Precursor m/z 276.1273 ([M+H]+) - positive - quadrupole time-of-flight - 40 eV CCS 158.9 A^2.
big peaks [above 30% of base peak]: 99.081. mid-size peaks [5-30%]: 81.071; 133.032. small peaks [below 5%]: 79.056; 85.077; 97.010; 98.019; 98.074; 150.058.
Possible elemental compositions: C7H16F3N5O3 (-1.8 ppm), C12H21NO4S (+3.3 ppm), C13H14FN5O (+6.5 ppm); 16 CHNOPSFCl formulas within 10 ppm. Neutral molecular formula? C12H21NO4S. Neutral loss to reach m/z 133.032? C7H13NO2. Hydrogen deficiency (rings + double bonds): 3. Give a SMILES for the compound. N(C(=O)C1OC(C)CC1C)C1(C)CCS(=O)(=O)C1.
